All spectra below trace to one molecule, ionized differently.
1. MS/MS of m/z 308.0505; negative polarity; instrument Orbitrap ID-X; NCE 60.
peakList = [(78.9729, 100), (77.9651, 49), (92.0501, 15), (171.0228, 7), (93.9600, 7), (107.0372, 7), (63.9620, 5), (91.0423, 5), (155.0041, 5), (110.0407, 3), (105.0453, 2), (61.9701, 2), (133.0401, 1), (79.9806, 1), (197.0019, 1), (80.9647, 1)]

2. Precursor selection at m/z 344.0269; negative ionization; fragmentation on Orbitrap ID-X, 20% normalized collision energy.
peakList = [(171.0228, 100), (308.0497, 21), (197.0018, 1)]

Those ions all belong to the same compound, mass 309.0578 from 308.0505 as [M-H]-; 309.0575 from 344.0269 as [M+Cl]-.
Proposed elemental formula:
C13H12FN3O3S
Major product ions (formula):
from the [M+Cl]- precursor, 308.0497 C13H11FN3O3S-
Predicted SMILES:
NS(=O)(=O)c1ccc(NC(=O)Nc2ccc(F)cc2)cc1
